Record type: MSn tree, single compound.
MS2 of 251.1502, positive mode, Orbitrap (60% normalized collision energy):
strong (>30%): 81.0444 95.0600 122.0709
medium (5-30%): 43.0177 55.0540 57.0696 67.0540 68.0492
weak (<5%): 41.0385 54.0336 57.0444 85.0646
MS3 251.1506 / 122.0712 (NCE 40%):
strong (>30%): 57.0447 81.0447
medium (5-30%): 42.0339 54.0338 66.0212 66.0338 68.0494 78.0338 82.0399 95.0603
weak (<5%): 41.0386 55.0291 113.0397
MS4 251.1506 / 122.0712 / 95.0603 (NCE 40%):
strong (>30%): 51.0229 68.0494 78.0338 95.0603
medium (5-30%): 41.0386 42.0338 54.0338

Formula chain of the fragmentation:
C12H19N4O2+, minus C6H11NO2 gives C6H8N3+, minus CHN gives C5H7N2+
Question: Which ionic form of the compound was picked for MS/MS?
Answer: [M+H]+
Question: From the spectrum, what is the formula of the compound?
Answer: C12H18N4O2
Question: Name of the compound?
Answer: 6-methyl-2-(methylamino)-N-[(oxolan-2-yl)methyl]pyrimidine-4-carboxamide
Question: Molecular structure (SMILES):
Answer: CNc1nc(C)cc(C(=O)NCC2CCCO2)n1
